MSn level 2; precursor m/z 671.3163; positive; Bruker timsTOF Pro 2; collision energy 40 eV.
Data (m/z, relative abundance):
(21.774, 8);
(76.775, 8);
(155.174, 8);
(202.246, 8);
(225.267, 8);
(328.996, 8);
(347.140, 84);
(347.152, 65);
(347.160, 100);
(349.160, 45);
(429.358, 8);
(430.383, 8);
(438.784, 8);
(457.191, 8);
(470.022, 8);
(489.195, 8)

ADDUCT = [2M+Na]+
NEUTRAL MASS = 324.1649
FORMULA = C17H22F2N2O2
